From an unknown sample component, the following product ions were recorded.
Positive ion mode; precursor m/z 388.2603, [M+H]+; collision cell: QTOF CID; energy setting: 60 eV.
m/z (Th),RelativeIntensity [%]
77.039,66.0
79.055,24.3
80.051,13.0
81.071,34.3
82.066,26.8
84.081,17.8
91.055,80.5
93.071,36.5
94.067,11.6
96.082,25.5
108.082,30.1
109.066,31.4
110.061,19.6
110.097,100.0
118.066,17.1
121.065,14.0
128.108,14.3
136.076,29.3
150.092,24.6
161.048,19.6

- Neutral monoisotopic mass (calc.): 387.2522
- What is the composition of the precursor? C22H34N3O3+
- Fragment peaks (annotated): 110.097 C7H12N+, 91.055 C7H7+, 77.039 C6H5+
- Looking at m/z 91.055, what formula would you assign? C7H7+
- The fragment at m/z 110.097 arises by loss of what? C15H22N2O3
- Diagnostic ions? 91.055 = benzyl/tropylium, 77.039 = phenyl
- MolecularFormula: C22H33N3O3
- RDBE: 8
- Substructure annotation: alcohol, methoxy, tertiary amine, urea, benzene ring, piperidine
- Please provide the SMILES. COc1ccccc1C(CNC(=O)N1CCC(O)CC12CC2)N1CCCCC1
